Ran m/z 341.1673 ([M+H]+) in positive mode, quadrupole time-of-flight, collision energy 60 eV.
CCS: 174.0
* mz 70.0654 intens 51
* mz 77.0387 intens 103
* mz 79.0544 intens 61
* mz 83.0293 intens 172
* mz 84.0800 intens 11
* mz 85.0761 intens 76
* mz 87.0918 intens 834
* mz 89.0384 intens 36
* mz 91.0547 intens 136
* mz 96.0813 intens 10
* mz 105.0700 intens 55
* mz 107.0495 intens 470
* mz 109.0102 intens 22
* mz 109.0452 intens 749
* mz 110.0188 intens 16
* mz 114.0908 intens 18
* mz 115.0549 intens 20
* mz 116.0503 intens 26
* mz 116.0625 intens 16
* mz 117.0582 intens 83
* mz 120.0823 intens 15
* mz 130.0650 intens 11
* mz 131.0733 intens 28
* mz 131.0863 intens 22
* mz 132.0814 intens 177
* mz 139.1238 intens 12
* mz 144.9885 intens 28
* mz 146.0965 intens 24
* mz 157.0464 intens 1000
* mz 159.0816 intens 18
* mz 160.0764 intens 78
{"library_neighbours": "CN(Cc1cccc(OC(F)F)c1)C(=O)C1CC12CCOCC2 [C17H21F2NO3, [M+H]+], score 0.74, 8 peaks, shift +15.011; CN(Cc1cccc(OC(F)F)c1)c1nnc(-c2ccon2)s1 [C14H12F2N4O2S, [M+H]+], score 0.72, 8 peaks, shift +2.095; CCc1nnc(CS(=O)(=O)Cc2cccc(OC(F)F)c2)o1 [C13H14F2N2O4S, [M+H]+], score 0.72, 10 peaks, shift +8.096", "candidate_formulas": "C17H22F2N2O3 (+0.5 ppm), C14H23F3N2O4 (-2.8 ppm), C14H29ClN2O3S (+3.8 ppm), C17H25ClF4 (+5.7 ppm), C15H19F3N6 (-6.8 ppm); 44 CHNOPSFCl formulas within 10 ppm", "formula": "C17H22F2N2O3", "fragments": "157.0464 C8H7F2O+; 109.0452 C7H6F+; 107.0495 C7H7O+; 91.0547 C7H7+; 87.0918 C4H11N2+", "diagnostic_ions": "91.0547 = benzyl/tropylium; 77.0387 = phenyl", "smiles": "CC(C)C(=O)N1CCN(C(=O)Cc2cccc(OC(F)F)c2)CC1", "name": "1-(4-{2-[3-(difluoromethoxy)phenyl]acetyl}piperazin-1-yl)-2-methylpropan-1-one"}
